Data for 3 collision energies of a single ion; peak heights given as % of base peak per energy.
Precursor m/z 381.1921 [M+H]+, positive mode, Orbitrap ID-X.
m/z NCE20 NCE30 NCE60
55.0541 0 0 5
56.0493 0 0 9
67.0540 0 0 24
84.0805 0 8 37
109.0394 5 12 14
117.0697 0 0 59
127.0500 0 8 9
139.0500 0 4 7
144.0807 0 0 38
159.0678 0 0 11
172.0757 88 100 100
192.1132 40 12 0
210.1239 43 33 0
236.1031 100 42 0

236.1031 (C11H14N3O3+) is most intense at low collision energy but is overtaken by 172.0757 (C11H10NO+) at high collision energy.
FRAGMENTS: 236.1031 C11H14N3O3+; 210.1239 C10H16N3O2+; 192.1132 C10H14N3O+; 172.0757 C11H10NO+; 159.0678 C10H9NO+; 144.0807 C10H10N+; 109.0394 C5H5N2O+; 84.0805 C5H10N+
FORMULA: C21H24N4O3
SMILES: Cc1cc(C)c2cc(C(=O)N3CCC(n4ncc(C(=O)O)c4C)CC3)[nH]c2c1
